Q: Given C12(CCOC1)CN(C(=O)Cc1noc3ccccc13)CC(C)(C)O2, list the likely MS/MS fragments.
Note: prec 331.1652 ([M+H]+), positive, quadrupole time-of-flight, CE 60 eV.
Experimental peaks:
77.040 98
83.051 48
84.082 20
91.056 5
94.066 4
102.035 47
104.051 55
105.035 19
130.041 10
132.045 100
160.040 9
